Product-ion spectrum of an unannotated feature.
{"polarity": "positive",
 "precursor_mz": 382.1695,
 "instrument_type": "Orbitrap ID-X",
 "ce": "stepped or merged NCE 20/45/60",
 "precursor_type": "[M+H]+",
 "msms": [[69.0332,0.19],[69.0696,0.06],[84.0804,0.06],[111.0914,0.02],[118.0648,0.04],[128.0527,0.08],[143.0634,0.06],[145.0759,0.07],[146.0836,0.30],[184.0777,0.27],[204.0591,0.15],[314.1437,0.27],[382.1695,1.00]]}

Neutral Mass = 381.1623
Precursor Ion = C20H24N5OS+
Fragments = 314.1437 C16H20N5S+, 69.0696 C5H9+, 69.0332 C4H5O+
Formula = C20H23N5OS
Rdbe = 12
Groups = amide; aniline nitrogen; benzene ring; piperidine; imidazole
Name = N-[6-(4-METHYLPHENYL)-2-(PIPERIDIN-1-YL)IMIDAZO[2,1-B][1,3,4]THIADIAZOL-5-YL]CYCLOPROPANECARBOXAMIDE
Smiles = Cc1ccc(-c2nc3sc(N4CCCCC4)nn3c2NC(=O)C2CC2)cc1
